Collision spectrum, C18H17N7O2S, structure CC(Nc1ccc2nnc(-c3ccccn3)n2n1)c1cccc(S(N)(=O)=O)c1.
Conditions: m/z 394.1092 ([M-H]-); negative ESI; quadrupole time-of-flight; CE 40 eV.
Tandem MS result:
- > 30 %: 196.0630
- 5–30 %: 79.9807 / 141.0460 / 156.0126 / 168.0576 / 197.0399 / 299.1059
- ≤ 5 %: 133.0770 / 169.0520 / 181.0072 / 237.0886 / 363.0663
Ion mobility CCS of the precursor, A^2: 187.4
